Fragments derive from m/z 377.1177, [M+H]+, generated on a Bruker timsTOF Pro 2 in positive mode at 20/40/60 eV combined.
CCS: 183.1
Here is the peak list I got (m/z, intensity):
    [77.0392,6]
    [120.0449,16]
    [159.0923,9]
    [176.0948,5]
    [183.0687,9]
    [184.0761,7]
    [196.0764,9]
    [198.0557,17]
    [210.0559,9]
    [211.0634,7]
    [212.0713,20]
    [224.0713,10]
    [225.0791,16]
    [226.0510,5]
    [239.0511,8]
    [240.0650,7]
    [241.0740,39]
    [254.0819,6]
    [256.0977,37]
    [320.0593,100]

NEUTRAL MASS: 376.1093
PRECURSOR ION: C18H21N2O5S+
FRAGMENTS: 320.0593 C15H14NO5S+; 176.0948 C10H12N2O+; 159.0923 C10H11N2+; 120.0449 C7H6NO+; 77.0392 C6H5+
DIAGNOSTIC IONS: 77.0392 = phenyl
FORMULA: C18H20N2O5S
RDBE: 10
GROUPS: amide; methoxy; aniline nitrogen; sulfonamide; benzene ring
SMILES: C=CCNC(=O)c1ccccc1NS(=O)(=O)c1cc(OC)ccc1OC
